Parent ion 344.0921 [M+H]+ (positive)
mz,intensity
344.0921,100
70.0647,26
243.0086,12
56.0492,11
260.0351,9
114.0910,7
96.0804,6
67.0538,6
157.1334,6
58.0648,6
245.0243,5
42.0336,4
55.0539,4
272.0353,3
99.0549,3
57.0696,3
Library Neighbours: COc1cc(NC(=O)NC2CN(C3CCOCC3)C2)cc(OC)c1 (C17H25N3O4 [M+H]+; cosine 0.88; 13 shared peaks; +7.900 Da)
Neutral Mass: 343.0854
Formula: C15H19Cl2N3O2
Smiles: O=C(Nc1ccc(Cl)c(Cl)c1)NC1CN(C2CCOCC2)C1
Instrument: Orbitrap ID-X
Collision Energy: stepped or merged NCE 20/45/60
